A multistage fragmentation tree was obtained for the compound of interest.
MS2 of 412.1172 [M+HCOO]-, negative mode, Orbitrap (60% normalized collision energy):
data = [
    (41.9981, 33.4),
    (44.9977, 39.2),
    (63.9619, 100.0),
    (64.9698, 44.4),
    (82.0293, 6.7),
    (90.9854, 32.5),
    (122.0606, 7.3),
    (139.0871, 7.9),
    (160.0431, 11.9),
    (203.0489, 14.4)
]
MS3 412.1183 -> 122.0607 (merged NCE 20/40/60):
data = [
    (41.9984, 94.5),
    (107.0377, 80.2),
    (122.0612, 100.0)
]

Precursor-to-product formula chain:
C17H22N3O7S- -(C10H14N2O6S)-> C7H8NO-
{"formula": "C16H21N3O5S", "smiles": "COc1ccc(CNC(=O)N2CC3(C2)C(C(N)=O)CCS3(=O)=O)cc1"}
